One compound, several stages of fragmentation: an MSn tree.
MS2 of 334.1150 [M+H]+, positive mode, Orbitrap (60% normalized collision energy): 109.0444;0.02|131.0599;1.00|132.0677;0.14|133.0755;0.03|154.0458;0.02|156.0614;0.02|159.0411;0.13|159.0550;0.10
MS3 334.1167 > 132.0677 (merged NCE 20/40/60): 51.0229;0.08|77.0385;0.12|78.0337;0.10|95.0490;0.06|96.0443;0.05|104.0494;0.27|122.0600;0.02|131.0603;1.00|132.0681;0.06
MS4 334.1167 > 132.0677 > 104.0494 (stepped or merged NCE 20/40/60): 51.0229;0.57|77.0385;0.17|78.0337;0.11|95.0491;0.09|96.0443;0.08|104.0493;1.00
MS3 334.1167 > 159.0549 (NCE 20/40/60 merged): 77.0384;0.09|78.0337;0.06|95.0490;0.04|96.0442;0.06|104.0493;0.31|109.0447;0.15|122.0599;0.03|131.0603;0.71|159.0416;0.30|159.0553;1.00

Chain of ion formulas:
C17H15F3N3O+ -(C9H7F3NO)-> C8H8N2+ -(CH2N)-> C7H6N+
C17H15F3N3O+ -(C8H8F3N)-> C9H7N2O+
FORMULA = C17H14F3N3O
NAME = 2-{1H-PYRROLO[2,3-B]PYRIDIN-3-YL}-N-{[4-(TRIFLUOROMETHYL)PHENYL]METHYL}ACETAMIDE
SMILES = O=C(Cc1c[nH]c2ncccc12)NCc1ccc(C(F)(F)F)cc1
